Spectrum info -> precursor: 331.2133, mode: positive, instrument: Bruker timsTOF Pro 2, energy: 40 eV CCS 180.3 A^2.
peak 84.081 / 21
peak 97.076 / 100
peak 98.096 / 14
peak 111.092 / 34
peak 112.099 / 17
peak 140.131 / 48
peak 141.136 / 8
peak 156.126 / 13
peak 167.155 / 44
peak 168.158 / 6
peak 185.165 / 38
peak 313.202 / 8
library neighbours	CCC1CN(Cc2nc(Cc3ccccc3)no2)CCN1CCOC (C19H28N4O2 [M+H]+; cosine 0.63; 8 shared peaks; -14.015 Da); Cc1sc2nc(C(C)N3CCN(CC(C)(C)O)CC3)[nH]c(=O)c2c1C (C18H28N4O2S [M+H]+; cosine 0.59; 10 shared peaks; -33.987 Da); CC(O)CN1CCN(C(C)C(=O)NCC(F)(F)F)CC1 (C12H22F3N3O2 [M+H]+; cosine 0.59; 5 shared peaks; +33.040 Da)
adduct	[M+H]+
formula	C18H26N4O2
fragments	185.165 C10H21N2O+, 167.155 C10H19N2+, 140.131 C8H16N2+, 111.092 C6H11N2+, 97.076 C5H9N2+
smiles	CC(C(=O)Nc1ccccc1C#N)N1CCN(CC(C)(C)O)CC1
